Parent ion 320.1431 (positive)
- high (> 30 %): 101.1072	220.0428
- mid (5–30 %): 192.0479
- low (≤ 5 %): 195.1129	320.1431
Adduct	[M+H]+
Candidate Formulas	C11H24F2NO5P (-0.6 ppm), C9H21N9S2 (-1.0 ppm), C16H21N3O2S (+1.2 ppm), C15H26ClNO2S (-4.6 ppm); 21 CHNOPSFCl formulas within 5 ppm
Formula	C16H21N3O2S
Precursor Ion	C16H22N3O2S+
Fragments	220.0428 C11H10NO2S+; 192.0479 C10H10NOS+; 101.1072 C5H13N2+
Smiles	S1CC(CC(=O)N2CCN(C)CC2)C(=O)Nc2ccccc21
Instrument	Orbitrap ID-X
Collision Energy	30% (normalized)
